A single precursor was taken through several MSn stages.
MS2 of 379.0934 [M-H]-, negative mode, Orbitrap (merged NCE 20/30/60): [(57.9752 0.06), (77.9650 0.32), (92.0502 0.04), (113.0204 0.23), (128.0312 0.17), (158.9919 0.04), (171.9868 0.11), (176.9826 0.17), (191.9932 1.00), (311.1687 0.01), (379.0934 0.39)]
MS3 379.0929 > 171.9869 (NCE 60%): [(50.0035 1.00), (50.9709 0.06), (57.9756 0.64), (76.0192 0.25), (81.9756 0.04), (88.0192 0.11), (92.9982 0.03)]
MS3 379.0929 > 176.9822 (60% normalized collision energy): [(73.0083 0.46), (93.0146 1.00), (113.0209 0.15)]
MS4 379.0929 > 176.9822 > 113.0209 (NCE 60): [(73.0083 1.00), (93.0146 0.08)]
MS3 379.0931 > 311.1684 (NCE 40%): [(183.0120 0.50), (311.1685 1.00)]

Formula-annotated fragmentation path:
C18H17F2N2O3S- -(C12H14FNO)-> C6H3FNO2S-
C18H17F2N2O3S- -(C12H14N2O)-> C6H3F2O2S- -(O2S)-> C6H3F2-
Formula	C18H18F2N2O3S
Smiles	O=C(Nc1ccccc1)C1CCN(S(=O)(=O)c2cccc(F)c2F)CC1
